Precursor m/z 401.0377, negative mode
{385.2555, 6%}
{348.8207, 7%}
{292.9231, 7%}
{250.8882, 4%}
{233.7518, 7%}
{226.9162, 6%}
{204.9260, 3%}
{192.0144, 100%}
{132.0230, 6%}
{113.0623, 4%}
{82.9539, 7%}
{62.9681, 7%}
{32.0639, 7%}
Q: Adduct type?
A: [M-H]-
Q: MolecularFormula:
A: C16H15BrN6O2
Q: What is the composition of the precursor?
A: C16H14BrN6O2-
Q: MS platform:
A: Bruker timsTOF Pro 2
Q: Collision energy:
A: 60 eV
Q: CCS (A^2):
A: 202.2
